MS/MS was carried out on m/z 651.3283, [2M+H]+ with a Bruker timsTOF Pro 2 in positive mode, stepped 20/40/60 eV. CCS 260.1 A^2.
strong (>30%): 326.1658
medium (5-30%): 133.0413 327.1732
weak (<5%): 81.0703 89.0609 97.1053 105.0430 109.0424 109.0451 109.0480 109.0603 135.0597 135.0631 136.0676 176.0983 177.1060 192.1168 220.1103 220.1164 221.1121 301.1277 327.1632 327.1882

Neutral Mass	325.1590
Formula	C19H20FN3O
Fragments	326.1658 C19H21FN3O+; 109.0451 C7H6F+
Smiles	Cn1cc(C#N)cc1C(=O)N1CCC(Cc2ccc(F)cc2)CC1
